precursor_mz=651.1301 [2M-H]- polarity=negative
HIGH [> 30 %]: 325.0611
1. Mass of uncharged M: 326.0685
2. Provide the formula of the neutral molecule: C12H14N4O5S
3. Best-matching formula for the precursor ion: C24H27N8O10S2-
4. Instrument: Bruker timsTOF Pro 2
5. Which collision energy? 20 eV
6. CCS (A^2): 229.1
